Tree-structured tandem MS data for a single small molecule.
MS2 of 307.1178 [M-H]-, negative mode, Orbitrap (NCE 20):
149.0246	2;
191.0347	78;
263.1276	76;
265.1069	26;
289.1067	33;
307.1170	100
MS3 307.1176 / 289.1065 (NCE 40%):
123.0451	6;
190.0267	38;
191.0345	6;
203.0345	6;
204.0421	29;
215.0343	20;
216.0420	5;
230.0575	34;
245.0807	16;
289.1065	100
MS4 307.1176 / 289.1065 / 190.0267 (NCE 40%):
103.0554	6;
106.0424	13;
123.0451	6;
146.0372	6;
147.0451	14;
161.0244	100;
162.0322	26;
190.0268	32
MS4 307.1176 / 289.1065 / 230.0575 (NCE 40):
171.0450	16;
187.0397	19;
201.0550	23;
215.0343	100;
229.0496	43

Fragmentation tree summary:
C16H19O6-, minus H2O gives C16H17O5-
Neutral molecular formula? C16H20O6
What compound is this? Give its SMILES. c1(O)cc(O)cc2c1C(=O)CC(O)CCCC(C)OC(=O)C2
From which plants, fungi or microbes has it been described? Penicillium citreonigrum, Alternaria tomato, Alternaria cinerariae
